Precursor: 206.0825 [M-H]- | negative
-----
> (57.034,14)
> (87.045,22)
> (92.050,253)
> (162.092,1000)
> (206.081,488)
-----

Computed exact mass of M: 207.0895. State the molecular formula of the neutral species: C11H13NO3. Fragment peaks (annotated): 162.092 C10H12NO-; 92.050 C6H6N-. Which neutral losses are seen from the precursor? CO2 (carbon dioxide) to 162.092. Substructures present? carboxylic acid, amide, benzene ring. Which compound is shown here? 4-(isobutyrylamino)benzoic acid. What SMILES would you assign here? C(C)(C)C(=O)Nc1ccc(C(=O)O)cc1. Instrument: Orbitrap ID-X. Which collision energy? stepped or merged NCE 20/30/60.
